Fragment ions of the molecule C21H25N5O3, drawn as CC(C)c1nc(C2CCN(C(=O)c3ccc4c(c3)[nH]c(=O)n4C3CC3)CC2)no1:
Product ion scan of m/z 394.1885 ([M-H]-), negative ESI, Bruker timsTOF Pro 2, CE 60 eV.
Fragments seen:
# 30-100%
111.0565 [C5H7N2O-]
# 5-30%
132.0322; 144.0324; 145.0409 [C8H5N2O-]; 172.0641; 200.0471 [C10H6N3O2-]; 228.0784 [C12H10N3O2-]; 241.0859; 253.1093; 254.0942 [C14H12N3O2-]; 268.0965; 281.1057
CCS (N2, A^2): 213.6
